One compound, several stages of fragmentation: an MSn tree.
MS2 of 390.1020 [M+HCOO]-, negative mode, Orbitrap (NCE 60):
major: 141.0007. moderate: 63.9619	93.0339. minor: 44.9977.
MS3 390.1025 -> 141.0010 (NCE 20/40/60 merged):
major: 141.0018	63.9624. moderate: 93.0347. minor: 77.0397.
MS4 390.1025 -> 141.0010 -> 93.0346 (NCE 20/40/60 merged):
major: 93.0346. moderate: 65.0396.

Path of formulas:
C19H20NO6S- -(C13H15NO4)-> C6H5O2S- -(OS)-> C6H5O-
Question: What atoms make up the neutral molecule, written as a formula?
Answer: C18H19NO4S
Question: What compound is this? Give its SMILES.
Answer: CC(=O)c1cccc(NC(=O)CCCS(=O)(=O)c2ccccc2)c1
